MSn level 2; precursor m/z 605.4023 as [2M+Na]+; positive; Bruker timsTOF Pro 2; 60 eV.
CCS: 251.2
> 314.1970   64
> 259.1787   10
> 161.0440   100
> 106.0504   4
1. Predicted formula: C15H25N5O
2. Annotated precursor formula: C30H50N10NaO2+
3. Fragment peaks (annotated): 161.0440 C5H6N4NaO+, 106.0504 C4H7N2Na+
4. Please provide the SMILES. Cc1c(NC(=O)N(CC2CCCCC2)C2CC2)nnn1C
